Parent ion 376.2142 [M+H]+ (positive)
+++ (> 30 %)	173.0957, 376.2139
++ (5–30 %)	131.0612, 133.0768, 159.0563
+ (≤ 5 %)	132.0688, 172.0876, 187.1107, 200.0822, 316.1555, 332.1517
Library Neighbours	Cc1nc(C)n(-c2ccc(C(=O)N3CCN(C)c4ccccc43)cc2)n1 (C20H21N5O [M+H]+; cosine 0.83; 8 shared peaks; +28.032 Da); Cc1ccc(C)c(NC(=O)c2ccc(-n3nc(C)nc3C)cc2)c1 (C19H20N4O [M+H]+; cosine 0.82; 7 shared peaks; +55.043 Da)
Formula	C22H25N5O
Smiles	Cc1nc(C)n(-c2ccc(C(=O)N3CC(C(C)C)Nc4ccccc43)cc2)n1
Instrument	Bruker timsTOF Pro 2
Collision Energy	20/40/60 eV combined
Ccs	202.8
